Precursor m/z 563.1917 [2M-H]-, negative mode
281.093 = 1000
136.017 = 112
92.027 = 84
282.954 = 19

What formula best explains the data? C16H14N2O3
Best-matching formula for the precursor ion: C32H27N4O6-
Major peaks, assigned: 281.093 C16H13N2O3-
Instrument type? Bruker timsTOF Pro 2
Collision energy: 20/40/60 eV combined
CCS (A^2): 230.9
